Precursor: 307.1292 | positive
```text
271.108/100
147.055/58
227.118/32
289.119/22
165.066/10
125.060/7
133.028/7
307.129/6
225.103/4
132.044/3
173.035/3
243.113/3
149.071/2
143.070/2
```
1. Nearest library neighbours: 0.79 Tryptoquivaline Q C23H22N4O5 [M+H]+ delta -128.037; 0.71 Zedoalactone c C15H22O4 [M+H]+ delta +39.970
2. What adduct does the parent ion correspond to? [M+H]+
3. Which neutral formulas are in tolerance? C15H18N2O5 (+1.1 ppm), C13H23O6P (-4.3 ppm), C14H23ClO5 (-4.8 ppm); 23 CHNOPSFCl formulas within 5 ppm
4. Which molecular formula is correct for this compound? C15H18N2O5
5. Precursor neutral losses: H2O (water) to 289.119, H4O2 (two waters) to 271.108
6. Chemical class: Benzenoids > Benzene and substituted derivatives > Benzoic acids and derivatives
7. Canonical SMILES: O=C(O)CCCCCC(=O)NN=Cc1ccccc1C(=O)O
8. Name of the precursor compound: IDE1
9. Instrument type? Orbitrap ID-X
10. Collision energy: NCE 15%
